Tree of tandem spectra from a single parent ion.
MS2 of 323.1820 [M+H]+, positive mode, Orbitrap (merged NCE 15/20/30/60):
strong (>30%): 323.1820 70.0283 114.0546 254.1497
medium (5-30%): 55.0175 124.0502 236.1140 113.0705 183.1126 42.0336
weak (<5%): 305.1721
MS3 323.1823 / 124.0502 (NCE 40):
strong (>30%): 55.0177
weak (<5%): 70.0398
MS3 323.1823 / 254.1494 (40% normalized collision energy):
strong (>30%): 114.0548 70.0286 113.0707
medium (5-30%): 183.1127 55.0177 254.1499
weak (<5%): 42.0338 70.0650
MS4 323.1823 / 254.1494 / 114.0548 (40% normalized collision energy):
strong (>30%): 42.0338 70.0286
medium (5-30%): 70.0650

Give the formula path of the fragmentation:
C14H23N6O3+, minus C9H17N3O2 gives C5H6N3O+
C14H23N6O3+, minus C2H3N3 gives C12H20N3O3+, minus C7H12N2O gives C5H8NO2+
Question: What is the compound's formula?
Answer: C14H22N6O3
Question: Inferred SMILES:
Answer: O=C(CCn1cncn1)N1CCN(C(=O)N2CCOCC2)CC1
